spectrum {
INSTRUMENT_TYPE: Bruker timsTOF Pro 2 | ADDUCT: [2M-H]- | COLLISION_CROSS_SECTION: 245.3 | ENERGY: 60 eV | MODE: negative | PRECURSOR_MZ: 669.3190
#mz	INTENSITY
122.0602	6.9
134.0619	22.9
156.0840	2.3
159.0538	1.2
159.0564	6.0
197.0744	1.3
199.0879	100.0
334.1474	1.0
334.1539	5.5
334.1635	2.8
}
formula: C20H21N3O2
precursor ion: C40H41N6O4-
name: N-[(4,6-dimethyl-2-oxo-1,2-dihydropyridin-3-yl)methyl]-1-(prop-2-en-1-yl)-1H-indole-3-carboxamide
smiles: C=CCn1cc(C(=O)NCc2c(C)cc(C)[nH]c2=O)c2ccccc21
